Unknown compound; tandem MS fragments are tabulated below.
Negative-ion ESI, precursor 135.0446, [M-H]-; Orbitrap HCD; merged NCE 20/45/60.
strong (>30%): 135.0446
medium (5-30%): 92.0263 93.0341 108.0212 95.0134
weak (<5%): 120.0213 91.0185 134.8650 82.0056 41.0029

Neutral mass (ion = [M-H]-): 135.0446 + 1.0073 = 136.0519 Da.
2 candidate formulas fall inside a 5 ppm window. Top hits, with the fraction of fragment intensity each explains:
C3H9ClN4 +2.2 ppm, 72%
C8H8O2 -4.1 ppm, 100%
Since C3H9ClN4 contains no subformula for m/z 41.0029, and C8H8O2 yields C2HO-, the latter is preferred.
Selected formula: C8H8O2 (error -4.1 ppm, RDBE 5).
The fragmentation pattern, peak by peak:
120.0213 C7H4O2-, loss of a methyl radical (CH3)
93.0341 C6H5O-, loss of C2H2O
92.0263 C6H4O-, loss of C2H3O
For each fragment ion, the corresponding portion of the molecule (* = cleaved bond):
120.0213 *C(=O)c1ccc(O)cc1
93.0341 *c1ccc(O)cc1
92.0263 *c1ccc(O)cc1
Class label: Carbonyl compounds
Source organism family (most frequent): Asteraceae
Identification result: 4'-Hydroxyacetophenone (C8H8O2) with SMILES CC(=O)c1ccc(O)cc1.
